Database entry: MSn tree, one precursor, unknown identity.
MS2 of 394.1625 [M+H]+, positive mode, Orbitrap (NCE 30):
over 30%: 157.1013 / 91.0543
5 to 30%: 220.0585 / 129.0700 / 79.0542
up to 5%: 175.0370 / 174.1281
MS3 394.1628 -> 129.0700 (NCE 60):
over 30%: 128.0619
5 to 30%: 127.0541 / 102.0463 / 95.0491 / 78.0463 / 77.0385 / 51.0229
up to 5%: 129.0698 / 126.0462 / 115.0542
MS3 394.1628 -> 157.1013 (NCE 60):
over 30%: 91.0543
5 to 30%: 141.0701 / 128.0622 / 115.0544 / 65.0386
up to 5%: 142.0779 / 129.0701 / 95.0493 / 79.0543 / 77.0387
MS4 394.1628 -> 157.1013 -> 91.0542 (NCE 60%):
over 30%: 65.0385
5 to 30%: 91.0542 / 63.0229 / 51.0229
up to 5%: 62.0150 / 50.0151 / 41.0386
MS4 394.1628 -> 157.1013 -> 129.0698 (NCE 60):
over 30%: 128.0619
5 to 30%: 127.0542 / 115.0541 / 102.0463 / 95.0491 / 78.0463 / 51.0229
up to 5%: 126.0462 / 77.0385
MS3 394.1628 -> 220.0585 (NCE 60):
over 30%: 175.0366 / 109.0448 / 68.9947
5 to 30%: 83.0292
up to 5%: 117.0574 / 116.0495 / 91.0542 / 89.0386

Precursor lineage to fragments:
C21H23F3NO3+ -(C11H14F3NO3)-> C10H9+
C21H23F3NO3+ -(C9H10F3NO3)-> C12H13+ -(C5H6)-> C7H7+
C21H23F3NO3+ -(C9H10F3NO3)-> C12H13+ -(C2H4)-> C10H9+
C21H23F3NO3+ -(C12H14O)-> C9H9F3NO2+
Q: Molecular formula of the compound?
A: C21H22F3NO3
Q: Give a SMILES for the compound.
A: FC(F)(F)Oc1ccc(CC(=O)NC2CCC(O)(c3ccccc3)CC2)cc1
